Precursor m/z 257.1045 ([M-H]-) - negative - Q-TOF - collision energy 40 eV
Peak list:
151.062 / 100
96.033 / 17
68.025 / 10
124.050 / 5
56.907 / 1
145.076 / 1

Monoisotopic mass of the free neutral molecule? 258.1117. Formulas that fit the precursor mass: C13H14N4O2 (+0.4 ppm), C9H19FO7 (+1.1 ppm), C10H15FN4O3 (-4.0 ppm), C12H18O6 (+5.6 ppm); 17 CHNOPSFCl formulas within 10 ppm. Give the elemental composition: C13H14N4O2. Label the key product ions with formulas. 151.062 C6H7N4O-, 124.050 C5H6N3O-, 68.025 C2H2N3-. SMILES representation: CC1COc2ccccc2CN1C(=O)c1c[nH]nn1. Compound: 3-methyl-4-(1H-1,2,3-triazole-4-carbonyl)-2,3,4,5-tetrahydro-1,4-benzoxazepine.
